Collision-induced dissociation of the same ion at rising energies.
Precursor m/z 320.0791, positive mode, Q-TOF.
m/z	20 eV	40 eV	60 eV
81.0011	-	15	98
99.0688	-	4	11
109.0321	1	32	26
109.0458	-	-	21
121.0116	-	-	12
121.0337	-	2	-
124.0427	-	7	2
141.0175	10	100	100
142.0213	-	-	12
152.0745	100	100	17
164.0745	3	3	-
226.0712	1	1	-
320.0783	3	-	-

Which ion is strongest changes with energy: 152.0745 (C5H14NO2S+) at the low end, 141.0175 (C7H6FS+) at the high end.
ADDUCT: [M+H]+
FRAGMENTS: 152.0745 C5H14NO2S+, 141.0175 C7H6FS+, 109.0458 C7H6F+, 109.0321 C3H9O2S+, 99.0688 C5H9NO+, 81.0011 CH5O2S+
FORMULA: C13H18FNO3S2
SMILES: c1cc(SCC(=O)N(C)CCS(=O)(=O)CC)ccc1F
